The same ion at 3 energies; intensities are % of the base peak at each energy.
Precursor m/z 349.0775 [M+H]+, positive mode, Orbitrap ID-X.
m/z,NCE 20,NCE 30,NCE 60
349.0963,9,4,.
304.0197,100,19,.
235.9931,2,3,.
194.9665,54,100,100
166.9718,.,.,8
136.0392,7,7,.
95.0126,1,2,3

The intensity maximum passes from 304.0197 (C15H11ClNO2S+) at low energy to 194.9665 (C9H4ClOS+) at high energy.
Product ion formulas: 304.0197 C15H11ClNO2S+; 194.9665 C9H4ClOS+. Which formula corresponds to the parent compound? C17H17ClN2O2S. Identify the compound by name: 3-chloro-N-[2-(dimethylamino)-2-(2-furyl)ethyl]-1-benzothiophene-2-carboxamide. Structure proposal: N(C)(C)C(CNC(=O)c1sc2ccccc2c1Cl)c1ccco1.
